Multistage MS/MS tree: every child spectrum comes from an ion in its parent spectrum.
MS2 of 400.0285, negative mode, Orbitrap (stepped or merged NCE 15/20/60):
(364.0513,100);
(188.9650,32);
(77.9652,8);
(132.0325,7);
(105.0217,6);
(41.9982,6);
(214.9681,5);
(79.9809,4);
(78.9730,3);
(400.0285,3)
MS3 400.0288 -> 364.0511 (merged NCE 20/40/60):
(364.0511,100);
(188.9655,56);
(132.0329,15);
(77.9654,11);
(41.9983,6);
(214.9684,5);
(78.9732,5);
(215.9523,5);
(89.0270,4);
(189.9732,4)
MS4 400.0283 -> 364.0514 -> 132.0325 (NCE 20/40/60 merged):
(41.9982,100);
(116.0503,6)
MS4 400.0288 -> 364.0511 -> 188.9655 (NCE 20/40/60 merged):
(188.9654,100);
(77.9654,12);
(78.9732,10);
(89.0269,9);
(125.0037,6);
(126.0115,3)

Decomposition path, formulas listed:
C16H16Cl2N3O3S- -(ClH)-> C16H15ClN3O3S-
1. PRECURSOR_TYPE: [M+Cl]-
2. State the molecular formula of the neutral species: C16H16ClN3O3S
3. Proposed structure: CC1Cc2ccccc2N1NC(=O)c1ccc(Cl)c(S(N)(=O)=O)c1
4. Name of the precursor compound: Indapamide
